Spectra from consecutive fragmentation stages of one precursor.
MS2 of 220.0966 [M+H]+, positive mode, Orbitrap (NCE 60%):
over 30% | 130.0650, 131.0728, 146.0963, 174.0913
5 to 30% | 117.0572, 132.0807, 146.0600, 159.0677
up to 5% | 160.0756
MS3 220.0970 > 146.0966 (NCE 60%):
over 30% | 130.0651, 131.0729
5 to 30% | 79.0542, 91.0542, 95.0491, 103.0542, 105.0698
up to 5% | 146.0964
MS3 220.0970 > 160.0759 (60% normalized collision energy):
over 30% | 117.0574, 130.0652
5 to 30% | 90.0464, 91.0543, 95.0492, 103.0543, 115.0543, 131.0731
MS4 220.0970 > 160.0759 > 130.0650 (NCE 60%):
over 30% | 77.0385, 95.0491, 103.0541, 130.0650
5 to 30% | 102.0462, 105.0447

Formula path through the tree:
C12H14NO3+ -(C2H2O3)-> C10H12N+
C12H14NO3+ -(C2H4O2)-> C10H10NO+ -(CH2O)-> C9H8N+
- Which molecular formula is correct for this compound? C12H13NO3
- Give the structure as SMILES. N1(C)C(=O)CC(C)(C(=O)O)c2ccccc21
- Compound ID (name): 1,4-dimethyl-2-oxo-1,2,3,4-tetrahydroquinoline-4-carboxylic acid
